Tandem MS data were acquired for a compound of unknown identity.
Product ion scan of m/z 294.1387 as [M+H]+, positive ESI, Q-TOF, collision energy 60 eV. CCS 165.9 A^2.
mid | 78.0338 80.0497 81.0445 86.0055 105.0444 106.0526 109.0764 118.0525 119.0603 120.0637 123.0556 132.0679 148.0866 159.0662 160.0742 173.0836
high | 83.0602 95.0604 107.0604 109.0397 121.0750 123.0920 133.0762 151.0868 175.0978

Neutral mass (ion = [M+H]+): 294.1387 - 1.0073 = 293.1314 Da.
Taking C13H19N5OS from the 21 candidates at 10 ppm (+1.3 ppm error, RDBE 7).
With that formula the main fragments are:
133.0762 C8H9N2+, loss of C5H11N3OS
123.0920 C7H11N2+, loss of C6H9N3OS
121.0750 C7H9N2+, loss of C6H11N3OS
109.0397 C5H5N2O+, loss of C8H15N3S
107.0604 C6H7N2+, loss of C7H13N3OS
95.0604 C5H7N2+, loss of C8H13N3OS
83.0602 C4H7N2+, loss of C9H13N3OS
Assigned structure CC(C)c1nsc(NC2CCOC2c2nccn2C)n1; molecular formula C13H19N5OS.
